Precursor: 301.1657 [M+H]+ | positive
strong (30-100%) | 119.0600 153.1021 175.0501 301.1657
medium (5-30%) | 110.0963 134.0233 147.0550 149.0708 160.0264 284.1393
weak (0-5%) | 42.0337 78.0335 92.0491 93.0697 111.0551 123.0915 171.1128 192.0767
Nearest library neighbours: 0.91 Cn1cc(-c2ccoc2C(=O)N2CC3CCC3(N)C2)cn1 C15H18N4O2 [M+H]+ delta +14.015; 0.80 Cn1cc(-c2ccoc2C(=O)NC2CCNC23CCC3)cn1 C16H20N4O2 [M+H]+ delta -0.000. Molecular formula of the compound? C16H20N4O2. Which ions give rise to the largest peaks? 284.1393 C16H18N3O2+; 175.0501 C9H7N2O2+; 160.0264 C8H4N2O2+; 153.1021 C8H13N2O+; 147.0550 C8H7N2O+; 134.0233 C7H4NO2+; 119.0600 C7H7N2+; 110.0963 C7H12N+. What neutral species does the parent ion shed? H3N (ammonia) to 284.1393. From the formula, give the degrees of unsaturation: 9. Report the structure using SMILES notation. Cn1cc(-c2ccoc2C(=O)N2CC3CCCC3(N)C2)cn1. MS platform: Orbitrap ID-X. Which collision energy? stepped or merged NCE 20/30/60.
